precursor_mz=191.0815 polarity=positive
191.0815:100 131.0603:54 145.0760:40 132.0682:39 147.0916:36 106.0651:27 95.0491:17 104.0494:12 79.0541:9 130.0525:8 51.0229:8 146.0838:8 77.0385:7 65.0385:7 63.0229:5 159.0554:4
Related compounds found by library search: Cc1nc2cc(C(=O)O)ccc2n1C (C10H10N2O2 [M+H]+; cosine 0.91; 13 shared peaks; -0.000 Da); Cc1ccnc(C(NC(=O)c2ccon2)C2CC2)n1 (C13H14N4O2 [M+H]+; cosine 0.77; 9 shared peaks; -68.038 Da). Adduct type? [M+H]+. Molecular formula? C10H10N2O2. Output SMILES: Cc1nc2ccc(C(=O)O)cc2n1C. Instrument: Orbitrap ID-X, MSn scans merged into one pseudo-MS2. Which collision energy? merged NCE 20/40/60.
